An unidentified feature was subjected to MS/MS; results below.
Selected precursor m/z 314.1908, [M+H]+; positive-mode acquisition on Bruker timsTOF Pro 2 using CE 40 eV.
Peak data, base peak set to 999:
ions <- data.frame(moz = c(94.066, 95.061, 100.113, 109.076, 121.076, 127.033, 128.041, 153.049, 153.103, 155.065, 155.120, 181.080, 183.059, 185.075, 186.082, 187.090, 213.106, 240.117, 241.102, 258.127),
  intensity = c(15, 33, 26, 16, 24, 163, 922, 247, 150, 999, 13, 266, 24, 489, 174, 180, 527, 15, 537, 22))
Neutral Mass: 313.1824
Precursor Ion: C15H28N3O2S+
Formula: C15H27N3O2S
Smiles: COCCn1c(SC(C)C(=O)NC(C)(C)C)nc(C)c1C
